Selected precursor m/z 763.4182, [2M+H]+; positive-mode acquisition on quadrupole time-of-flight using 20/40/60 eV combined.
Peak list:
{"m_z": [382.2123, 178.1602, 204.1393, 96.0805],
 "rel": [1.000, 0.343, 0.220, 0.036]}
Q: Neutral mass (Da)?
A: 381.2052
Q: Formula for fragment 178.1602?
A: C12H20N+
Q: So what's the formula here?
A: C22H27N3O3
Q: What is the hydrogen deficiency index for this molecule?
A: 11
Q: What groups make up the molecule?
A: amide, lactam, benzene ring
Q: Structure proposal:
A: Cc1cc(C(=O)Nc2ccc3c(c2)N(C)C(=O)CO3)c(C)n1C1CCCCC1
